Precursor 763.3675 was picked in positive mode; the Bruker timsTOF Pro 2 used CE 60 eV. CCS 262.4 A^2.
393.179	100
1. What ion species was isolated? [2M+Na]+
2. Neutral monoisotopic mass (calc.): 370.1893
3. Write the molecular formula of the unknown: C21H26N2O4
4. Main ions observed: 393.179 C21H26N2NaO4+
